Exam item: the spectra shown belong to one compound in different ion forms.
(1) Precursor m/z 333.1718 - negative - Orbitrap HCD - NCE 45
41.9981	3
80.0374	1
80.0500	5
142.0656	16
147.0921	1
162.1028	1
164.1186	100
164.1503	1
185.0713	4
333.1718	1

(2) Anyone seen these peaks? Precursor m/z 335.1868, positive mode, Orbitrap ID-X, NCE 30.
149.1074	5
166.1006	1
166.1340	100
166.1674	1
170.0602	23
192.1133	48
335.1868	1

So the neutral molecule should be 334.1791 from 333.1718 as [M-H]-; 334.1795 from 335.1868 as [M+H]+.
Formula: C20H22N4O
Fragments: from the [M-H]- precursor, 185.0713 C11H9N2O-, 164.1186 C9H14N3-, 142.0656 C10H8N-, 80.0500 C5H6N-, 41.9981 CNO-
Smiles: O=C(c1ccc(-c2ccccc2)[nH]1)N1CCC(Cc2ncc[nH]2)CC1
